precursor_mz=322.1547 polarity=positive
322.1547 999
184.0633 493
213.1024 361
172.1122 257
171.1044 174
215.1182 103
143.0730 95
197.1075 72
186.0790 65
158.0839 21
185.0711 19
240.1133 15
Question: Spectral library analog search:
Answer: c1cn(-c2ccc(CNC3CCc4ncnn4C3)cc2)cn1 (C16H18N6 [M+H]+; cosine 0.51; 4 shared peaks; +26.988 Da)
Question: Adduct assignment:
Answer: [M+H]+
Question: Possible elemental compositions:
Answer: C19H19N3O2 (-0.9 ppm), C12H24F4NO2P (-2.0 ppm), C13H25Cl2N5 (-4.0 ppm); 17 CHNOPSFCl formulas within 5 ppm
Question: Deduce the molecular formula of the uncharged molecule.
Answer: C19H19N3O2
Question: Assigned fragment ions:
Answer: 215.1182 C13H15N2O+; 213.1024 C13H13N2O+; 184.0633 C11H8N2O+; 172.1122 C12H14N+; 171.1044 C12H13N+
Question: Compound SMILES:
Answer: CCCc1cc(C(=O)NN=Cc2ccc(C)o2)c2ccccc2n1
Question: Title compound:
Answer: N'-[(5-methyl-2-furyl)methylene]-2-propyl-4-quinolinecarbohydrazide
Question: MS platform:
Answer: Orbitrap ID-X
Question: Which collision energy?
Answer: NCE 20/45/60 merged
